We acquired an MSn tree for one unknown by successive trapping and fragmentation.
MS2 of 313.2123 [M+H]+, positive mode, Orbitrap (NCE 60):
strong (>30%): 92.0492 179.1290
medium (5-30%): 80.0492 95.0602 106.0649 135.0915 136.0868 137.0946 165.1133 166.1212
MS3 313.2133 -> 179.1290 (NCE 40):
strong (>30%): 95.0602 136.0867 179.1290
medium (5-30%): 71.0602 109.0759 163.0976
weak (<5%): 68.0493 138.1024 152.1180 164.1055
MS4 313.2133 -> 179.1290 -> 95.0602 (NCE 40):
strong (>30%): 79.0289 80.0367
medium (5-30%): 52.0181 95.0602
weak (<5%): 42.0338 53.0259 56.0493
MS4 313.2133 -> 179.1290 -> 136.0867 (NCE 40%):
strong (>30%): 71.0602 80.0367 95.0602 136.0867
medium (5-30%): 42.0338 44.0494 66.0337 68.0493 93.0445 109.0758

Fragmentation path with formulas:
C17H25N6+ -(C8H10N2)-> C9H15N4+ -(C4H8N2)-> C5H7N2+
C17H25N6+ -(C8H10N2)-> C9H15N4+ -(C2H5N)-> C7H10N3+
Formula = C17H24N6
Smiles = Cc1cc(N2CCN(Cc3ccncc3)CC2)nc(N(C)C)n1
